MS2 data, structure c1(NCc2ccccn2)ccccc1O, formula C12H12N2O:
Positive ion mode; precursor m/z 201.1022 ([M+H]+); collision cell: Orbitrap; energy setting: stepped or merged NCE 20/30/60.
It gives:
65.038 <11>
66.046 <2>
80.049 <14>
81.057 <3>
92.049 <7>
93.057 <87>
94.065 <11>
108.044 <3>
109.052 <100>
110.060 <21>
156.081 <3>
184.076 <4>
201.102 <89>
